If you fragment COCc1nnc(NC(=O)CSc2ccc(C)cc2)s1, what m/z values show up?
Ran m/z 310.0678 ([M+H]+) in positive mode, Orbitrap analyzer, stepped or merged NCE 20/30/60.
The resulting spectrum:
strong (>30%): 114.0119 [C3H4N3S+] 146.0382 [C4H8N3OS+]
medium (5-30%): 44.9792 [CHS+] 45.0333 [C2H5O+] 58.9948 [C2H3S+] 75.0008 137.0419 [C8H9S+] 310.0683 [C13H16N3O2S2+]
weak (<5%): 43.0289 59.9900 [CH2NS+] 91.0539 [C7H7+] 250.0471 [C11H12N3S2+] 278.0417 [C12H12N3OS2+]
